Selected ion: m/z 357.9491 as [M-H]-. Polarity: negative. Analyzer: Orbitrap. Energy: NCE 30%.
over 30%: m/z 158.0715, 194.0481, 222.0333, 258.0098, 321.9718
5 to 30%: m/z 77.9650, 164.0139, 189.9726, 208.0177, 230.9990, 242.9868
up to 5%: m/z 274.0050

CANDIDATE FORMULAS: C9H11Cl2N3O4S2 (-1.2 ppm), C9H4F3NO9S (+1.4 ppm), C10H3ClF5N3O2S (+2.5 ppm), C10H12Cl2NO5PS (+3.6 ppm); 47 CHNOPSFCl formulas within 5 ppm
FORMULA: C9H11Cl2N3O4S2
PRECURSOR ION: C9H10Cl2N3O4S2-
FRAGMENTS: 321.9718 C9H9ClN3O4S2-, 258.0098 C9H9ClN3O2S-, 222.0333 C9H8N3O2S-, 208.0177 C8H6N3O2S-, 189.9726 C6H5ClNO2S-
CLASS: Organoheterocyclic compounds > Thiadiazines > Benzothiadiazines
SMILES: CN1C(CCl)Nc2cc(Cl)c(S(N)(=O)=O)cc2S1(=O)=O
NAME: methyclothiazide
